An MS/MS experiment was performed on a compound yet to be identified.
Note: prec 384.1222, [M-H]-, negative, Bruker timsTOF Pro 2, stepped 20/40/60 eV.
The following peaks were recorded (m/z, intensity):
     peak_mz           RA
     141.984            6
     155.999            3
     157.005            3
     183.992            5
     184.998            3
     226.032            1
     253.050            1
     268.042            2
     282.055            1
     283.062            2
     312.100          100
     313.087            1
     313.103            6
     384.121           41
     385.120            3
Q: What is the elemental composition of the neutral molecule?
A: C18H24ClNO6
Q: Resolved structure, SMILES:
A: COc1cc(C(=O)N(CCC(=O)O)C2CCOCC2)cc(Cl)c1OCC
